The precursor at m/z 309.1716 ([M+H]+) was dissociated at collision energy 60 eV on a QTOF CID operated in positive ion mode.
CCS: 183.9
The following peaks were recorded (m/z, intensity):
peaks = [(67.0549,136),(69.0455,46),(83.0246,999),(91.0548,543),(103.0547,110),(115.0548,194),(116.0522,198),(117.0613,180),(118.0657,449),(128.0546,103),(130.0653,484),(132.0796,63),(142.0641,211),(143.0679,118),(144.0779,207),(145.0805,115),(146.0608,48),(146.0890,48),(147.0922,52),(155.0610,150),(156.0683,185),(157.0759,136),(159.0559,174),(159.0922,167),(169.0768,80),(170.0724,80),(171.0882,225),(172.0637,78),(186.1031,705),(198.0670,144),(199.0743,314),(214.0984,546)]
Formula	C18H20N4O
Smiles	Cc1ccccc1-c1cc(NC(=O)C2(C#N)CCCC2)n(C)n1
Name	1-cyano-N-[1-methyl-3-(2-methylphenyl)-1H-pyrazol-5-yl]cyclopentane-1-carboxamide
